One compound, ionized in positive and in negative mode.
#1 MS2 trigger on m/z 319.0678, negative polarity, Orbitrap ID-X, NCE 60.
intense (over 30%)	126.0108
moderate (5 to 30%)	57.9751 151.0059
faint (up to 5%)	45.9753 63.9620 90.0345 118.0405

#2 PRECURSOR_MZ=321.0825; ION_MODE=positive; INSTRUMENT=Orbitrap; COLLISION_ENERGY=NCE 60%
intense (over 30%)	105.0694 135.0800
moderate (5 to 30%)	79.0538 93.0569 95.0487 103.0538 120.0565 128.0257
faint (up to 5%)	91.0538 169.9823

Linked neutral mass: 320.0751 from 319.0678 as [M-H]-, 320.0752 from 321.0825 as [M+H]+
Q: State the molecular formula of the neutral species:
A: C16H17ClN2OS
Q: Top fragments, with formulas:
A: from the [M-H]- precursor, 57.9751 CNS-
Q: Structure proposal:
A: COc1ccc(CCNC(=S)Nc2cccc(Cl)c2)cc1
